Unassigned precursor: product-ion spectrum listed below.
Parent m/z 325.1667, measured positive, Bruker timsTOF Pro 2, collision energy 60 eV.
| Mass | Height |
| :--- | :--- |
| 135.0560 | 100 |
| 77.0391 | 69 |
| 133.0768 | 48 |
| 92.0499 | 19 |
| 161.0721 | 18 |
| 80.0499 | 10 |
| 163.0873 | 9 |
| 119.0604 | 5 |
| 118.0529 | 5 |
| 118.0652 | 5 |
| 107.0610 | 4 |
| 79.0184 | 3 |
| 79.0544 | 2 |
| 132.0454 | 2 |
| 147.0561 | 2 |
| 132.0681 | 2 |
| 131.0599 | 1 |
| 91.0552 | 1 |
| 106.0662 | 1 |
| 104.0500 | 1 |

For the [M+H]+ case the neutral comes to 325.1667 - 1.0073 = 324.1594 Da.
Considering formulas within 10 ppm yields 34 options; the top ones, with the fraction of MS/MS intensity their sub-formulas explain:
C15H21FN4O3 -1.1 ppm, 100%
C18H20N4O2 +2.5 ppm, 100%
C16H25N2O3P -2.6 ppm, 100%
C13H21ClN8 +5.1 ppm, 100%
Both C18H20N4O2 and C13H21ClN8 annotate the same product ions, yet the formula is C18H20N4O2 (+2.5 ppm, RDBE 11).
Fragments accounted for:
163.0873 C9H11N2O+, loss of C9H10N2O
161.0721 C9H9N2O+, loss of C9H12N2O
135.0560 C7H7N2O+, loss of C11H14N2O
133.0768 C8H9N2+, loss of C10H12N2O2
92.0499 C6H6N+, loss of C12H15N3O2
80.0499 C5H6N+, loss of C13H15N3O2
77.0391 C6H5+, loss of C12H16N4O2; phenyl
This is 4-(3-cyclopropyl-1-ethyl-1H-pyrazole-5-carbonyl)-1-methyl-1,2,3,4-tetrahydroquinoxalin-2-one (C18H20N4O2): CCn1nc(C2CC2)cc1C(=O)N1CC(=O)N(C)c2ccccc21
